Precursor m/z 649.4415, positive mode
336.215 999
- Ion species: [2M+Na]+
- Which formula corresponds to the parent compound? C17H31NO4
- What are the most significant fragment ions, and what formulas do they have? 336.215 C17H31NNaO4+
- Instrument: Bruker timsTOF Pro 2
- Collision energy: stepped 20/40/60 eV
- Collision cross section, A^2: 262.3
